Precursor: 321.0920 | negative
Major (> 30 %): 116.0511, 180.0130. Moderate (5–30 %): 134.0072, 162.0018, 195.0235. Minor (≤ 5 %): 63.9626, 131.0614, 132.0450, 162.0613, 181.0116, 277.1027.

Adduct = [M-H]-
Candidate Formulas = C15H18N2O4S (+1.7 ppm), C13H15FN6OS (-6.0 ppm), C14H21F2O2PS (+7.7 ppm), C7H17ClF2N6O4 (+7.7 ppm), C10H22ClF2N2O3P (-9.9 ppm); 68 CHNOPSFCl formulas within 10 ppm
Formula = C15H18N2O4S
Fragments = 195.0235 C8H7N2O2S-, 180.0130 C8H6NO2S-, 162.0018 C8H4NOS-, 134.0072 C7H4NS-, 116.0511 C8H6N-
Smiles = Cc1ccc(C#N)cc1S(=O)(=O)N1CCC(C(=O)O)C(C)C1
Instrument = Bruker timsTOF Pro 2
Collision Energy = 40 eV
Ccs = 175.3
